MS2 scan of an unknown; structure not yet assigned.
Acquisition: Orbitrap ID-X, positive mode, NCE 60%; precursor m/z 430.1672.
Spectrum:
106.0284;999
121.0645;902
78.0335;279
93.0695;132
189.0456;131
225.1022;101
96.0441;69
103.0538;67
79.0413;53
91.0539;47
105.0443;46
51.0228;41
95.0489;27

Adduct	[M+H]+
Neutral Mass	429.1601
Precursor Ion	C24H21FN5O2+
Fragments	225.1022 C14H13N2O+; 189.0456 C10H6FN2O+; 106.0284 C6H4NO+; 105.0443 C6H5N2+; 103.0538 C8H7+; 91.0539 C7H7+; 78.0335 C5H4N+
Diagnostic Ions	91.0539 = benzyl/tropylium
Formula	C24H20FN5O2
Rdbe	17
Groups	amide; benzene ring; pyridine; pyrazole; aryl fluoride
Smiles	CC(NC(=O)c1cn[nH]c1-c1ccccc1F)c1ccc(NC(=O)c2ccncc2)cc1
